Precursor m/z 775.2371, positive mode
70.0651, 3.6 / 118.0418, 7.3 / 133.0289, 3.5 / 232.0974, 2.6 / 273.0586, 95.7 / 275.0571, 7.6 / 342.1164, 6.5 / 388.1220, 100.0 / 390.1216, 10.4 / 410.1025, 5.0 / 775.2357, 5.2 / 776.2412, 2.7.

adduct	[2M+H]+
formula	C20H21NO5S
fragments	388.1220 C20H22NO5S+; 273.0586 C15H13O3S+; 118.0418 C8H6O+
rdbe	11
smiles	Cc1ccc(S(=O)(=O)Cc2ccc(C(=O)N3CCCC3C(=O)O)cc2)cc1
instrument	Bruker timsTOF Pro 2
collision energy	20/40/60 eV combined
ccs	283.6
